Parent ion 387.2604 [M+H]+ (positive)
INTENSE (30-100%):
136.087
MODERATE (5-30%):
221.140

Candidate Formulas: C18H34N4O5 (+0.5 ppm), C16H36F2N4O2S (+1.1 ppm), C13H35ClN8O3 (+2.7 ppm), C19H30N8O (-2.9 ppm), C19H35FN4OS (+4.0 ppm); 14 CHNOPSFCl formulas within 5 ppm
Formula: C19H30N8O
Precursor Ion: C19H31N8O+
Smiles: Cc1cc(N2CCCC(NC(=O)N(C)Cc3cnc(N(C)C)nc3)C2)n(C)n1
Instrument: Orbitrap ID-X
Collision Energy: NCE 30%
